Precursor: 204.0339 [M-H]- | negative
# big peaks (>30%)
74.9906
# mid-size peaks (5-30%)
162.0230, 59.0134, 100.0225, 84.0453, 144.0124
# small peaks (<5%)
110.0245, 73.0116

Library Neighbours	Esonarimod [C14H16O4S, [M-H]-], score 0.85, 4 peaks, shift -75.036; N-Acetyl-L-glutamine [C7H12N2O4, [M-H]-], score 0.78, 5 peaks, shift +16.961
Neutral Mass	205.0409
Candidate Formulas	C7H11NO4S (+1.5 ppm), C6H9FN3O2P (-2.3 ppm), C10H8ClN3 (+2.4 ppm), C7H9ClFN3O (-3.1 ppm); 5 CHNOPSFCl formulas within 5 ppm
Formula	C7H11NO4S
Class	Organic acids and derivatives > Carboxylic acids and derivatives > Amino acids, peptides, and analogues
Smiles	CC(=O)NC(CSC(C)=O)C(=O)O
Name	Dacisteine
Instrument	Orbitrap ID-X, MSn scans merged into one pseudo-MS2
Collision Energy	NCE 15/20/40/60 merged
